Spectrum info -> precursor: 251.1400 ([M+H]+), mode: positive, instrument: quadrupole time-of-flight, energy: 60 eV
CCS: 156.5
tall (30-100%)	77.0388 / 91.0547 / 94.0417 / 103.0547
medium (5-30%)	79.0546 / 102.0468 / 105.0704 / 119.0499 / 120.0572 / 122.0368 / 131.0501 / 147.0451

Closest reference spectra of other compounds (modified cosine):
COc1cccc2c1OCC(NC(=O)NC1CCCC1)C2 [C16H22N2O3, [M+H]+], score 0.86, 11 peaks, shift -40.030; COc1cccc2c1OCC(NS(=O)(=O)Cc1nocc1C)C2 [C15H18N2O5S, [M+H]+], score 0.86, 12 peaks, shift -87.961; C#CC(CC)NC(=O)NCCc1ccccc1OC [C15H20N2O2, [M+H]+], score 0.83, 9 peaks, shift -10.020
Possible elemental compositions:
C11H23O4P (-2.7 ppm), C13H18N2O3 (+3.9 ppm), C13H18F4 (-7.0 ppm), C8H19ClN6O (+7.3 ppm), C7H19N6O2P (+8.0 ppm); 10 CHNOPSFCl formulas within 10 ppm
Composition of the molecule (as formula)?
C13H18N2O3
Elemental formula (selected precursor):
C13H19N2O3+
Fragment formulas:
147.0451 C9H7O2+; 122.0368 C7H6O2+; 119.0499 C8H7O+; 103.0547 C8H7+; 94.0417 C6H6O+; 91.0547 C7H7+; 79.0546 C6H7+; 77.0388 C6H5+
Which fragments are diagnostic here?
91.0547 = benzyl/tropylium, 77.0388 = phenyl
Identify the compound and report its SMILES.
CCNC(=O)NC1COc2c(cccc2OC)C1
